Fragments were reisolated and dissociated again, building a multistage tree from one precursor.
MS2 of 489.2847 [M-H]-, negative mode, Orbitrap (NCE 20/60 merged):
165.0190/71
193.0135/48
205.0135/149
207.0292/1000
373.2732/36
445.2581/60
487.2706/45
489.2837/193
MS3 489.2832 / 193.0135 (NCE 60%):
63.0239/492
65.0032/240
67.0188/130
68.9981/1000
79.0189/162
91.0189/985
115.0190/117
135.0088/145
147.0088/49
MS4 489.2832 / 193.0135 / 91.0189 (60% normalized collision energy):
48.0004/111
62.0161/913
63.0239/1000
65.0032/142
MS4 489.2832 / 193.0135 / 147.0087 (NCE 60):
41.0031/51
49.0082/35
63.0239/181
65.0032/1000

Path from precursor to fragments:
C28H41O7-, minus C19H36O2 gives C9H5O5-, minus CH2O2 gives C8H3O3-
{"formula": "C28H42O7", "name": "Macrocarpal J", "smiles": "CC(C)CC(c1c(O)c(C=O)c(O)c(C=O)c1O)C1CCC(C)(O)C2CC(C(C)(C)O)CCC12C", "reported_from": "Eucalyptus globulus"}
